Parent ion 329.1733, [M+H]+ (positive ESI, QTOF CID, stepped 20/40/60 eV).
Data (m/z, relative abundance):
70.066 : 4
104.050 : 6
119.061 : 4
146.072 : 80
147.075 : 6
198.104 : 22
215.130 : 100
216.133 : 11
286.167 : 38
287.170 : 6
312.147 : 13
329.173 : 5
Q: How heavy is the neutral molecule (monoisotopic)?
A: 328.1648
Q: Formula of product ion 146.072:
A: C8H8N3+
Q: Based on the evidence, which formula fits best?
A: C16H20N6O2
Q: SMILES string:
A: c1ccccc1-c1n[nH]c(C2CCCN2C(=O)C(C)NC(N)=O)n1
